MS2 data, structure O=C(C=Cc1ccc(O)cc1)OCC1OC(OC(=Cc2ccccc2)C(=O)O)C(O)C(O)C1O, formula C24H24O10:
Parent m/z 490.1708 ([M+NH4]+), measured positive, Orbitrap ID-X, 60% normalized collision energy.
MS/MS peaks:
81.0332: 4
91.0540: 9
119.0489: 35
147.0439: 100
